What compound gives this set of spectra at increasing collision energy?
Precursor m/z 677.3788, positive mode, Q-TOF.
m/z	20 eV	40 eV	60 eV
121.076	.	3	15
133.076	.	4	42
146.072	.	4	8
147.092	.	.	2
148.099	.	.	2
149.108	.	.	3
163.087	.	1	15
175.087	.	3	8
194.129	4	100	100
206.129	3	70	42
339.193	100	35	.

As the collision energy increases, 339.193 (C18H23N6O+) gives way to 194.129 (C10H16N3O+) as the dominant ion.
ADDUCT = [2M+H]+
FRAGMENTS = 339.193 C18H23N6O+; 206.129 C11H16N3O+; 194.129 C10H16N3O+; 163.087 C9H11N2O+; 133.076 C8H9N2+; 121.076 C7H9N2+
FORMULA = C18H22N6O
SMILES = c1(C2C(CNc3nccc(C)c3C#N)CCC(=O)N2C)cnn(C)c1
